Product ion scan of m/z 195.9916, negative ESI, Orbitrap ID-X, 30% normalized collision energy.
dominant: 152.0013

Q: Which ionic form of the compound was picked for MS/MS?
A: [M-H]-
Q: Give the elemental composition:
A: C7H4ClN3O2
Q: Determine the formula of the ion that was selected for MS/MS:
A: C7H3ClN3O2-
Q: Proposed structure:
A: O=C(O)c1cnc2ncc(Cl)cn12
